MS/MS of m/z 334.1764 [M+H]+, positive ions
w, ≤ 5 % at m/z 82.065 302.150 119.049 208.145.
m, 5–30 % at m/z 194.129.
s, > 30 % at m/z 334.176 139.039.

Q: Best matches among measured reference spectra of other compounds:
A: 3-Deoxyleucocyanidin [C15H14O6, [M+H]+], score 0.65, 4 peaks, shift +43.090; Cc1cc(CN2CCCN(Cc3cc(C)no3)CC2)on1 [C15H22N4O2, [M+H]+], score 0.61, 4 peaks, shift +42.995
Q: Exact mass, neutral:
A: 333.1689
Q: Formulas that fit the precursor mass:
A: C17H29ClFNS (-0.6 ppm), C17H23N3O4 (+0.8 ppm), C14H24FN3O5 (-2.6 ppm), C13H27F3NO3P (+3.2 ppm); 18 CHNOPSFCl formulas within 5 ppm
Q: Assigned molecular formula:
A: C17H23N3O4
Q: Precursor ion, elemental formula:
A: C17H24N3O4+
Q: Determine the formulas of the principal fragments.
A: 302.150 C16H20N3O3+; 194.129 C10H16N3O+; 139.039 C7H7O3+; 82.065 C5H8N+
Q: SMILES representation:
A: COC(=O)c1ccc(CN2CCC(c3nnc(C(C)C)o3)CC2)o1
Q: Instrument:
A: Orbitrap ID-X
Q: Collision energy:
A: NCE 20
